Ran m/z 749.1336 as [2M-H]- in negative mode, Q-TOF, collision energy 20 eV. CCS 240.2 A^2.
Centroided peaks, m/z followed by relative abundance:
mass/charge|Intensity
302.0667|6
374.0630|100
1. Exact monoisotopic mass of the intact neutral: 375.0710
2. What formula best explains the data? C14H13ClF3N5O2
